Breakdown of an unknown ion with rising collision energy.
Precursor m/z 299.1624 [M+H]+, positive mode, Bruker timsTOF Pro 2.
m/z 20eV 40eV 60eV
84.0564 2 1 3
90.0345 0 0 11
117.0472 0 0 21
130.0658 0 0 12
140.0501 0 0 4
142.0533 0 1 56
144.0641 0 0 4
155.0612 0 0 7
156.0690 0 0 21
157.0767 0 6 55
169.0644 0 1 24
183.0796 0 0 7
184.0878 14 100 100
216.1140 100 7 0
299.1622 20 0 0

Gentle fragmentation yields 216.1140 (C12H14N3O+) as the main ion, while stronger fragmentation makes 184.0878 (C11H10N3+) the main ion.
1. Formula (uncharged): C15H18N6O
2. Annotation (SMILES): COC1CC(c2nncn2C)N(c2ccc(C)c(C#N)n2)C1
